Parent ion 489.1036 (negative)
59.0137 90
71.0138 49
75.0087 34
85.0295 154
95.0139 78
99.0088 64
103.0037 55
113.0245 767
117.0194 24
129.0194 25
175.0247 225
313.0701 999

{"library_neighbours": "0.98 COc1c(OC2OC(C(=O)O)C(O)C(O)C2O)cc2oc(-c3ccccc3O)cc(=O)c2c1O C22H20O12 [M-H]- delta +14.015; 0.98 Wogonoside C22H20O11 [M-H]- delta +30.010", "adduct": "[M-H]-", "candidate_formulas": "C23H22O12 (-0.5 ppm), C15H23ClF4N8S2 (-0.6 ppm), C12H15F5N10O6 (+2.6 ppm), C20H23FO13 (-2.8 ppm), C18H16F6N8S (-2.9 ppm); 250 CHNOPSFCl formulas within 5 ppm", "formula": "C23H22O12", "fragments": "175.0247 C6H7O6-, 113.0245 C5H5O3-, 103.0037 C3H3O4-, 99.0088 C4H3O3-, 95.0139 C5H3O2-, 85.0295 C4H5O2-, 71.0138 C3H3O2-, 59.0137 C2H3O2-", "name": "Comanthoside B", "smiles": "COc1ccc(-c2cc(=O)c3c(O)c(OC)c(OC4OC(C(=O)O)C(O)C(O)C4O)cc3o2)cc1", "reported_from": "Comanthosphace japonica", "instrument": "Orbitrap ID-X", "collision_energy": "NCE 20"}
